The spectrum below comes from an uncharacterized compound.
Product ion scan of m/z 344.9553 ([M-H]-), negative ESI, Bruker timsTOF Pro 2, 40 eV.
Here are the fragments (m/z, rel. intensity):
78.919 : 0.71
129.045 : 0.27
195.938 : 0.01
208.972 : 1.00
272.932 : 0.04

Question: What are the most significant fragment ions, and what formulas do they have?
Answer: 78.919 Br-
Question: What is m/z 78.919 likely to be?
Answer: Br-
Question: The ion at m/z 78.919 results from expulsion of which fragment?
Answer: C11H10N2O4S
Question: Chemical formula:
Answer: C11H11BrN2O4S
Question: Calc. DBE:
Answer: 7
Question: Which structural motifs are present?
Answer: carboxylic acid, nitrile, sulfonamide, benzene ring, aryl bromide
Question: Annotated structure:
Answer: CN(CCC(=O)O)S(=O)(=O)c1ccc(C#N)c(Br)c1
